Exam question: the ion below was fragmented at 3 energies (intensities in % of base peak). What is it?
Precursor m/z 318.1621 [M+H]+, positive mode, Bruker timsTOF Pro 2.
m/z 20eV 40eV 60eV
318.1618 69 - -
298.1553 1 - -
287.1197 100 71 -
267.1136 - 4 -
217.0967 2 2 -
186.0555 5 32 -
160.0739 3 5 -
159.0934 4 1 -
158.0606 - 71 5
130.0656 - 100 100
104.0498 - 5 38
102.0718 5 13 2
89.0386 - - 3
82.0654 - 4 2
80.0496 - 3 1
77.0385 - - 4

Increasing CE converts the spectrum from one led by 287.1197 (C16H16FN2O2+) to one led by 130.0656 (C9H8N+).
{"formula": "C17H20FN3O2", "smiles": "N(C)CC1CC(F)CN1C(=O)c1oc(-c2ccccc2)nc1C"}
